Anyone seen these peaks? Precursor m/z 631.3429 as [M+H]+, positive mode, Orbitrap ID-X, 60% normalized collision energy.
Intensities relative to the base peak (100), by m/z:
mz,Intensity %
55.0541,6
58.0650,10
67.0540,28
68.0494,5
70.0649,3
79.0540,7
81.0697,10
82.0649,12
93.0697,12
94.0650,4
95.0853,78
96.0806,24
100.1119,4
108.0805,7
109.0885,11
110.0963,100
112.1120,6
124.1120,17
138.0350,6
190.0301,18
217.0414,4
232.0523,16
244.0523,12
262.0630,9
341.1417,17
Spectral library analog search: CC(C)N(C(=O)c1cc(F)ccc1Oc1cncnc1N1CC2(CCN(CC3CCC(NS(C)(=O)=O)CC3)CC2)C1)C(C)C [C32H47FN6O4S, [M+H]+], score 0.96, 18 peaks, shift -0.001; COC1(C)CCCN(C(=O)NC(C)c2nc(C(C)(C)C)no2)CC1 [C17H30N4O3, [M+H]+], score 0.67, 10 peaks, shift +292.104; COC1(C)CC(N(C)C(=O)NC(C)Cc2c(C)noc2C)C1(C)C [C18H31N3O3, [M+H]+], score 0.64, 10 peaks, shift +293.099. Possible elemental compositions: C32H47FN6O4S (-1.2 ppm), C25H44F6N10S (-3.0 ppm), C26H46N8O10 (+3.1 ppm), C30H49F6N2O3P (-4.6 ppm), C32H56ClN2O4PS (-4.9 ppm); 224 CHNOPSFCl formulas within 5 ppm. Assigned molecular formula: C32H47FN6O4S. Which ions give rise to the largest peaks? 341.1417 C18H18FN4O2+; 110.0963 C7H12N+; 96.0806 C6H10N+; 95.0853 C7H11+; 67.0540 C5H7+. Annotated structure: CCN(C(=O)c1cc(F)ccc1Oc1cncnc1N1CC2(CCN(CC3CCC(NS(=O)(=O)CC)CC3)CC2)C1)C(C)C.
